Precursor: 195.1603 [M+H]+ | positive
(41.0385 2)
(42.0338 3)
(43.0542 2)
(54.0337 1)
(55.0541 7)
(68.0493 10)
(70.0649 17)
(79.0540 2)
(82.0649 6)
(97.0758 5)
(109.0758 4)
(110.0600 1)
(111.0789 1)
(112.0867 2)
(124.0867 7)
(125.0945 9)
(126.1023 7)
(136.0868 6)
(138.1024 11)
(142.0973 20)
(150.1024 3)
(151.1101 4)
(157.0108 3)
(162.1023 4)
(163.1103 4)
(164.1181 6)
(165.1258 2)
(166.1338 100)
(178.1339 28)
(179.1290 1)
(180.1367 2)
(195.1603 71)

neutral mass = 194.1531
formula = C10H18N4
smiles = CC(C)c1nnc2n1CC(CN)CC2
instrument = Orbitrap ID-X
collision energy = NCE 45
